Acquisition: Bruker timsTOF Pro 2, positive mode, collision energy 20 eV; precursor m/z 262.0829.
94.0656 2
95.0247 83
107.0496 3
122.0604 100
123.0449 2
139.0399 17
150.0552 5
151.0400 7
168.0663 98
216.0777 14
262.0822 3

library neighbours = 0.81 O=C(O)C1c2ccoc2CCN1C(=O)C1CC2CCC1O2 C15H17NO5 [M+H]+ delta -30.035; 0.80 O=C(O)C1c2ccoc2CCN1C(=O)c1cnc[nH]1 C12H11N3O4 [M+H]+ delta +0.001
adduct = [M+H]+
candidate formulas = C12H17ClFNS (+0.8 ppm), C12H11N3O4 (+2.6 ppm), C13H7N7 (-2.6 ppm); 27 CHNOPSFCl formulas within 10 ppm
formula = C12H11N3O4
precursor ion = C12H12N3O4+
groups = carboxylic acid; amide; furan; pyrazole
smiles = O=C(O)C1c2ccoc2CCN1C(=O)c1cn[nH]c1
